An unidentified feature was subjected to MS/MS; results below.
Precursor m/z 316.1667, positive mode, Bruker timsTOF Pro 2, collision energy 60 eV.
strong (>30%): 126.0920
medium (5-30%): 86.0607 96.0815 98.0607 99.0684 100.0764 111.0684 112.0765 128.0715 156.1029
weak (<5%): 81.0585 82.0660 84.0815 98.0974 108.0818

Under [M+H]+, neutral M equals 316.1667 - 1.0073 = 315.1594 Da.
33 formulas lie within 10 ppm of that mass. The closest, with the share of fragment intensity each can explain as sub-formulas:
C8H23FN7O3P +3.2 ppm, 100%
C17H21N3O3 +3.6 ppm, 99%
C8H26N7O2PS -3.8 ppm, 100%
C11H22N7O2P +6.9 ppm, 100%
Rather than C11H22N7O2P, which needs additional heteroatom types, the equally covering C17H21N3O3 is selected (+3.6 ppm, RDBE 9).
Annotated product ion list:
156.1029 C8H14NO2+, loss of C9H8N2O
128.0715 C6H10NO2+, loss of C11H12N2O
126.0920 C7H12NO+, loss of C10H10N2O2
112.0765 C6H10NO+, loss of C11H12N2O2
100.0764 C5H10NO+, loss of C12H12N2O2; methylene-morpholinium
Fragment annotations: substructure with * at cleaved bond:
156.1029 *CN1CCOC2COCCC21
These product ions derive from c1(-c2noc(CN3CCOC4COCCC43)n2)ccc(C)cc1, molecular formula C17H21N3O3.
